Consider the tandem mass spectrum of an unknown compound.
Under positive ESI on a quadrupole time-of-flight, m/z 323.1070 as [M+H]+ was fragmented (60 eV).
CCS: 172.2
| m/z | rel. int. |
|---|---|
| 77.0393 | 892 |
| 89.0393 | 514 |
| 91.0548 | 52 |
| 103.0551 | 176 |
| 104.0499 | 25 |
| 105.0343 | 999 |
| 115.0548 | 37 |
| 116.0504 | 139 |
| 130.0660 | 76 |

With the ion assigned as [M+H]+, the free molecule has mass 323.1070 - 1.0073 = 322.0997.
Of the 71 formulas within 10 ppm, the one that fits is C15H18N2O4S (+3.1 ppm, RDBE 8).
Can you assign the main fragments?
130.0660 C9H8N+, loss of C6H11NO4S
116.0504 C8H6N+, loss of C7H13NO4S
77.0393 C6H5+, loss of C9H14N2O4S; phenyl
Hence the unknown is CCOC1CN(S(=O)(=O)c2nc(C)oc2-c2ccccc2)C1, corresponding to C15H18N2O4S.
